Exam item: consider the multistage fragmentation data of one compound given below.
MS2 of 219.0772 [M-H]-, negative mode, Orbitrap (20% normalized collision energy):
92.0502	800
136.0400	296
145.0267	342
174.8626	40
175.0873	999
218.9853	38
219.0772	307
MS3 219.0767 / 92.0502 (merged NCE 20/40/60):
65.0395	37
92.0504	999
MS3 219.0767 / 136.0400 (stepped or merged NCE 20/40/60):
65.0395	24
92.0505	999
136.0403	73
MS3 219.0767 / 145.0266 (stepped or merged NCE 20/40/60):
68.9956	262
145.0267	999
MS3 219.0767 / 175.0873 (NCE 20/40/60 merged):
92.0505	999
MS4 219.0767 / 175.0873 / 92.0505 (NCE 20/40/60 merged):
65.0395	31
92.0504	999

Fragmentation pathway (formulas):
C11H11N2O3-, minus C5H5NO3 gives C6H6N-
C11H11N2O3-, minus C4H5NO gives C7H6NO2-
C11H11N2O3-, minus CO2 gives C10H11N2O-, minus C4H5NO gives C6H6N-
Determine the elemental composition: C11H12N2O3. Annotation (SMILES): c1cc(C(=O)O)ccc1NC(=O)NC1CC1.
